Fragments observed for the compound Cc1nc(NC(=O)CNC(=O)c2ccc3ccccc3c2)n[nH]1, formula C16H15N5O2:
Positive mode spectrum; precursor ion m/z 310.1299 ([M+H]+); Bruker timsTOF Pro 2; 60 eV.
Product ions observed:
# Peak m/z, int (%)
77.0394, 3
99.0671, 9
126.0468, 4
127.0546, 100
145.0648, 3
155.0519, 14
